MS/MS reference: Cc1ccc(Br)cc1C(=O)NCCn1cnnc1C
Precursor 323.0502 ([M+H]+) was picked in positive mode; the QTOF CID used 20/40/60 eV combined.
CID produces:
minor: 323.051 [C13H16BrN4O+]
intermediate: 89.039 [C7H5+]
dominant: 240.002 [C10H11BrNO+], 196.960 [C8H6BrO+], 168.965 [C7H6Br+], 90.047 [C7H6+]
